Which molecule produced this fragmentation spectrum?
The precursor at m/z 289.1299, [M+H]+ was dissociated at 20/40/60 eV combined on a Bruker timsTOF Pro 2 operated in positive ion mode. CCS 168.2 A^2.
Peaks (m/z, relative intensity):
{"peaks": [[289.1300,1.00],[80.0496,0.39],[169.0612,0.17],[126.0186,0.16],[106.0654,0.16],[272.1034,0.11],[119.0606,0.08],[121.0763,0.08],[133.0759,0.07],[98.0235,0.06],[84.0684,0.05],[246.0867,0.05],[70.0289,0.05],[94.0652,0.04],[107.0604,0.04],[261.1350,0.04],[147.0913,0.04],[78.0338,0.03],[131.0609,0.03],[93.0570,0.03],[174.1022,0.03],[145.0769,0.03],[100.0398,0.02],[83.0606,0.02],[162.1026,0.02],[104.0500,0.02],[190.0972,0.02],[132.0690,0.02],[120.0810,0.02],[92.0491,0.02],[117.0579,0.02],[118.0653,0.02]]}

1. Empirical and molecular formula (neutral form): C14H16N4O3
2. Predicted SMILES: COc1cc(C(=O)N2CCNC(c3cccnc3)C2)on1
